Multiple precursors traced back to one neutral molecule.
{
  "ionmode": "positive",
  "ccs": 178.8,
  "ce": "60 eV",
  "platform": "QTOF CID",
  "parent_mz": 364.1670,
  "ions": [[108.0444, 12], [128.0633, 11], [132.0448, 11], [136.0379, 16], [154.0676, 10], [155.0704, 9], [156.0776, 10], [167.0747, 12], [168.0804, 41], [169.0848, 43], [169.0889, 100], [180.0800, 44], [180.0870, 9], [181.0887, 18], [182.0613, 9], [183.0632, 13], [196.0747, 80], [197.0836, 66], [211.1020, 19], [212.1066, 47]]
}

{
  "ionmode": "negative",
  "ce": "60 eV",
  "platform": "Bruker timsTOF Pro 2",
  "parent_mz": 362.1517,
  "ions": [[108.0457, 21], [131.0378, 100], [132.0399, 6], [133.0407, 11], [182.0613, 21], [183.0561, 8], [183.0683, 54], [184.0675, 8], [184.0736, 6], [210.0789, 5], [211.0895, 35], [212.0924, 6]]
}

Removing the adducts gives 363.1597 from 364.1670 as [M+H]+, 363.1590 from 362.1517 as [M-H]-.
1. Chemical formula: C21H21N3O3
2. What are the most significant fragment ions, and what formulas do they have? from the [M+H]+ precursor, 212.1066 C14H14NO+; 197.0836 C13H11NO+; 180.0800 C13H10N+; 169.0889 C12H11N+; 168.0804 C12H10N+
3. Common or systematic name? 3-[4-(5-methoxy-1H-indol-3-yl)-1,2,3,6-tetrahydropyridine-1-carbonyl]-6-methyl-1,2-dihydropyridin-2-one
4. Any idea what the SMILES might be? COc1ccc2[nH]cc(C3=CCN(C(=O)c4ccc(C)[nH]c4=O)CC3)c2c1
